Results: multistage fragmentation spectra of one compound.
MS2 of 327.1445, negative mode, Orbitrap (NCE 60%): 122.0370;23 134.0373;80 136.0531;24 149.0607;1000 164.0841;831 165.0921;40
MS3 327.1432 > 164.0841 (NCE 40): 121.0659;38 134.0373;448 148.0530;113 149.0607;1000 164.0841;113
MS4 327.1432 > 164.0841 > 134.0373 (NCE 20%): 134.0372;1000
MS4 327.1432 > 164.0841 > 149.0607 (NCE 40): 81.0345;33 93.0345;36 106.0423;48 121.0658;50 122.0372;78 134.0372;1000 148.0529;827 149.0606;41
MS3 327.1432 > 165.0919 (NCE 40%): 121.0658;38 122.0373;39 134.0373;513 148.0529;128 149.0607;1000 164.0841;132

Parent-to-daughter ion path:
C16H23O7- -(C6H11O5)-> C10H12O2- -(C2H6)-> C8H6O2-
C16H23O7- -(C6H11O5)-> C10H12O2- -(CH3)-> C9H9O2-
C16H23O7- -(C6H10O5)-> C10H13O2-
ADDUCT: [M-H]-
FORMULA: C16H24O7
CLASS: Organooxygen compounds / Carbohydrates and carbohydrate conjugates
NP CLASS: Terpenoids; Monoterpenoids; Menthane monoterpenoids
SMILES: Cc1cc(O)c(C(C)C)cc1OC1OC(CO)C(O)C(O)C1O
NAME: Zataroside B
